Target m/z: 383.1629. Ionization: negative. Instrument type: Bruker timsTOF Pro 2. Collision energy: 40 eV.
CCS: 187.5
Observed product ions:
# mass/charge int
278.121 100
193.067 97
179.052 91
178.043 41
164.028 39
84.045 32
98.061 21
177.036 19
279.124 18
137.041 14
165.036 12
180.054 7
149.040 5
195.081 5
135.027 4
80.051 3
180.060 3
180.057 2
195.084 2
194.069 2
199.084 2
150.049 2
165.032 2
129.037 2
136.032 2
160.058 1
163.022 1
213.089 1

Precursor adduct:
[M+HCOO]-
Neutral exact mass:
338.1642
What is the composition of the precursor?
C18H24FN2O6-
Interpreted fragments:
278.121 C15H17FNO3-, 193.067 C11H10FO2-, 179.052 C10H8FO2-, 178.043 C10H7FO2-, 164.028 C9H5FO2-
How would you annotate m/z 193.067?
C11H10FO2-
Which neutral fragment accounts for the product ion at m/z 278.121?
C3H7NO3
What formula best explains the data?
C17H23FN2O4
Unsaturation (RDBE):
7
Can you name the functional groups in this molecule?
amide, alcohol, methoxy, benzene ring, piperidine, aryl fluoride
Which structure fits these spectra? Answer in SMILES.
COc1ccc(CCC(=O)N2CCCC(O)(CC(N)=O)C2)cc1F
